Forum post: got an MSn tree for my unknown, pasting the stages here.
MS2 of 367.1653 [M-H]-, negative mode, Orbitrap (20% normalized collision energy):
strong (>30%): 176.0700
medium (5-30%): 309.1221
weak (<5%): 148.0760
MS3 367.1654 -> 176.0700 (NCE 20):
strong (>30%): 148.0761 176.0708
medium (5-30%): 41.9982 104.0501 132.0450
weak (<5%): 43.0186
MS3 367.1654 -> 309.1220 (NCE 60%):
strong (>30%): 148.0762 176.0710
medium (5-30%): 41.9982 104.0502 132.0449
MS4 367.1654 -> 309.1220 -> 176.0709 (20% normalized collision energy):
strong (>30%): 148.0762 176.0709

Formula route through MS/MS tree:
C21H23N2O4- -(C3H6O)-> C18H17N2O3- -(C8H7NO)-> C10H10NO2-
FORMULA: C21H24N2O4
SMILES: CC1(C)OC(C(=O)NCc2ccccc2)C(C(=O)NCc2ccccc2)O1
